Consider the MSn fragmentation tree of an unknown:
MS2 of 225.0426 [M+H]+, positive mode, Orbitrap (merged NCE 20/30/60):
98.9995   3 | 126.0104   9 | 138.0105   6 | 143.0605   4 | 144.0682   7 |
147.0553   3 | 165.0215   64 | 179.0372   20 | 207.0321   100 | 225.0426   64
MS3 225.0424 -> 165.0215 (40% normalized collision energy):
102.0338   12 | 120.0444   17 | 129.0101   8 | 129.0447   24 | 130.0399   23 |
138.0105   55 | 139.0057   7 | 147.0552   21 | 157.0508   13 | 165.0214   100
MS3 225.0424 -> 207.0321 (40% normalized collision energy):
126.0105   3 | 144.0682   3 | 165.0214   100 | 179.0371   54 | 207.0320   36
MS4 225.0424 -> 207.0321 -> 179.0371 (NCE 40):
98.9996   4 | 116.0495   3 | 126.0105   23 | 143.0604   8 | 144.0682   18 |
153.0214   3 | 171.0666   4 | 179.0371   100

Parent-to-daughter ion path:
C10H10ClN2O2+ -(C2H4O2)-> C8H6ClN2+
C10H10ClN2O2+ -(H2O)-> C10H8ClN2O+ -(CO)-> C9H8ClN2+
What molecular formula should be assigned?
C10H9ClN2O2
Top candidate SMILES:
O=C(O)CCc1nc2c(Cl)cccc2[nH]1
